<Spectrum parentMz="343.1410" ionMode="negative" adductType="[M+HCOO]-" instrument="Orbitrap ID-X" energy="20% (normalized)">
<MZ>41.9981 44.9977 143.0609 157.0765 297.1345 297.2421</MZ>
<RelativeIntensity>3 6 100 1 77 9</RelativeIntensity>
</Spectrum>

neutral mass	298.1430
formula	C16H18N4O2
rdbe	10
class	Amino acids, peptides, and analogues
groups	amide; urea; benzene ring; pyridine; pyrrolidine
smiles	O=C(NCC(=O)N1CCCC1)Nc1ccc2cnccc2c1
